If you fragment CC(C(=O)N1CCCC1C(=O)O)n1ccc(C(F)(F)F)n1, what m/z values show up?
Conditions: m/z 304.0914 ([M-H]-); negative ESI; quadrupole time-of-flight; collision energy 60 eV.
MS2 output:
    68.9967|0.119 [CF3-]
    87.0056|0.126
    114.0561|0.151 [C5H8NO2-]
    119.0245|0.042 [C6H3N2O-]
    135.0177|1.000 [C4H2F3N2-]
    161.0329|0.035 [C6H4F3N2-]
Collision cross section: 166.4
